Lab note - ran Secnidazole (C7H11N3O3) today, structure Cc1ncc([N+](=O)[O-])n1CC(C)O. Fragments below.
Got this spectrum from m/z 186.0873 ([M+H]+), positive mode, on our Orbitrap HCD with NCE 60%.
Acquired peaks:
41.026 6
41.038 4
42.034 61
43.018 20
56.037 13
59.049 35
82.052 100
98.047 8
111.042 10
128.045 11
